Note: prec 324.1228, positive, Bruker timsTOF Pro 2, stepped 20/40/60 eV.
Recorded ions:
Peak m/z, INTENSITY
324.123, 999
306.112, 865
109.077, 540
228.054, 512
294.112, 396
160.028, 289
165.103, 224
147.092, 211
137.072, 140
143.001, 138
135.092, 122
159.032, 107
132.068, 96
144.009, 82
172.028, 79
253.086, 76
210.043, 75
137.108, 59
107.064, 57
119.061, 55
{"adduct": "[M+H]+", "formula": "C14H18ClN5O2", "groups": "methoxy; aniline nitrogen; pyrazole; pyrimidine; aryl chloride", "name": "5-chloro-N-[(2R,3S)-2-(1,5-dimethyl-1H-pyrazol-4-yl)oxolan-3-yl]-2-methoxypyrimidin-4-amine", "smiles": "COc1ncc(Cl)c(NC2CCOC2c2cnn(C)c2C)n1"}
